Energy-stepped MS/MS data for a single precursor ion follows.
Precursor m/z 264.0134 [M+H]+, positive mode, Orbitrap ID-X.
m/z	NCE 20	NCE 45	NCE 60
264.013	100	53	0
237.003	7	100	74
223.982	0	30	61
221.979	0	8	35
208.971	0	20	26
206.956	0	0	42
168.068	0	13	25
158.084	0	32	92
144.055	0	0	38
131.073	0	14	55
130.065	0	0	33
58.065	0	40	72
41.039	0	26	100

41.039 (C3H5+) becomes the base peak at high energy, while 264.013 (C11H11BrN3+) holds that role at low energy.
{"fragments": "223.982 C8H7BrN3+, 208.971 C8H6BrN2+, 206.956 C8H4BrN2+, 168.068 C11H8N2+, 144.055 C8H6N3+, 58.065 C3H8N+, 41.039 C3H5+", "formula": "C11H10BrN3", "name": "SMER28", "smiles": "C(=C)CNc1ncnc2ccc(Br)cc12"}
